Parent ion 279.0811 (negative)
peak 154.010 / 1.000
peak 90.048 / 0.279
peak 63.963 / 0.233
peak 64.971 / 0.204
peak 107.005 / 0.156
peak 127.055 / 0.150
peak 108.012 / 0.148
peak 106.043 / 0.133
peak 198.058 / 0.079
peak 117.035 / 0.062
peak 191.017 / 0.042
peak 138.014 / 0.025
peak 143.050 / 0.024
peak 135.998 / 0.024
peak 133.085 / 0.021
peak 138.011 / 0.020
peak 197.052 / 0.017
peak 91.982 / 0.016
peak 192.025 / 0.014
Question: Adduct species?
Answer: [M-H]-
Question: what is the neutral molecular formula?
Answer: C13H16N2O3S
Question: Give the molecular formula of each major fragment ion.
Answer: 198.058 C9H12NO2S-; 154.010 C7H6O2S-; 117.035 C8H5O-; 108.012 C2H6NO2S-; 107.005 C2H5NO2S-; 90.048 C7H6-; 64.971 HO2S-; 63.963 O2S-
Question: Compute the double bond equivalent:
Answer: 7
Question: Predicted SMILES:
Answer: C#CCNC(=O)Cc1ccc(S(=O)(=O)NCC)cc1
Question: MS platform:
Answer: Bruker timsTOF Pro 2
Question: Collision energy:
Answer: 40 eV
Question: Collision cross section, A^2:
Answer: 169.3
